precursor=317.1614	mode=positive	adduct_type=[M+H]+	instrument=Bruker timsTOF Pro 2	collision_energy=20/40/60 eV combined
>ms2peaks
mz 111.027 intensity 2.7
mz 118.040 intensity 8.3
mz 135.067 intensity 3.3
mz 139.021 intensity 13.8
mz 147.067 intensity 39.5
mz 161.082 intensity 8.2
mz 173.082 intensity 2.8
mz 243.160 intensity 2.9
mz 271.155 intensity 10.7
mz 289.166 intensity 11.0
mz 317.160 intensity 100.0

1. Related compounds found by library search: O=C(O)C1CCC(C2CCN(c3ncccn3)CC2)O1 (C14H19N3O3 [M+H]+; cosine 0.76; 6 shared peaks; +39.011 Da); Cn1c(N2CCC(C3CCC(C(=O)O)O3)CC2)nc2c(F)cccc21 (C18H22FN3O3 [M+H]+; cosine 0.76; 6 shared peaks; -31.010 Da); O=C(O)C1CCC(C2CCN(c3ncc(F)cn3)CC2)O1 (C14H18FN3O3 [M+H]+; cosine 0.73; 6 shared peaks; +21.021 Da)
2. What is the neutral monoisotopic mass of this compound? 316.1535
3. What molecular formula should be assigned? C16H20N4O3
4. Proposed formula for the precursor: C16H21N4O3+
5. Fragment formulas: 289.166 C15H21N4O2+; 271.155 C15H19N4O+; 161.082 C8H9N4+; 147.067 C7H7N4+; 135.067 C6H7N4+; 118.040 C6H4N3+
6. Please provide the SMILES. O=C(O)C1CCC(C2CCN(c3ncnc4[nH]ccc34)CC2)O1
